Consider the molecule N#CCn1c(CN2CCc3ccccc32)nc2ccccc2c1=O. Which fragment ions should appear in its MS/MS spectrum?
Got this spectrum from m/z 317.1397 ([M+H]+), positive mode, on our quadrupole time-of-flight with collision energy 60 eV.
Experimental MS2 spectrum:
Peak m/z | 132.082 | 117.058 | 115.055 | 105.070 | 130.066 | 77.039 | 131.073 | 79.054 | 103.055 | 91.054 | 90.047 | 89.039
rel_int | 1000 | 637 | 211 | 183 | 130 | 101 | 90 | 83 | 70 | 38 | 26 | 23
label | C9H10N+ | C8H7N+ | C9H7+ | C8H9+ | C9H8N+ | C6H5+ | C9H9N+ | C6H7+ | C8H7+ | C7H7+ | C7H6+ | C7H5+
CCS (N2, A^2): 176.3
